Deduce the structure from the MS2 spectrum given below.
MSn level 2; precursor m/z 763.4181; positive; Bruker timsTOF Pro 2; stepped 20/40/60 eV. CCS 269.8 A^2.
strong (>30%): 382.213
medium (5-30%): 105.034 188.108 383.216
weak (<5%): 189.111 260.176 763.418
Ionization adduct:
[2M+H]+
Ion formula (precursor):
C44H55N6O6+
Composition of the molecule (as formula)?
C22H27N3O3
How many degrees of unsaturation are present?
11
Structure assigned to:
N-(1-benzoylpiperidin-4-yl)-2-hydroxy-N-methyl-6-(propan-2-yl)pyridine-4-carboxamide
Structural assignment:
CC(C)c1cc(C(=O)N(C)C2CCN(C(=O)c3ccccc3)CC2)cc(O)n1
